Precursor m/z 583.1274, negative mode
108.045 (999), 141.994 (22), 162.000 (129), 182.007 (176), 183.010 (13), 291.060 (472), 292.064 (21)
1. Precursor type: [2M-H]-
2. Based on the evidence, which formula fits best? C11H11F3N2O4
3. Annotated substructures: carboxylic acid, amide, trifluoromethyl
4. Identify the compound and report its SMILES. O=C(O)CC(NC(=O)c1cc(C2CC2)on1)C(F)(F)F
5. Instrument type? Bruker timsTOF Pro 2
6. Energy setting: 40 eV
7. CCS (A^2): 210.2
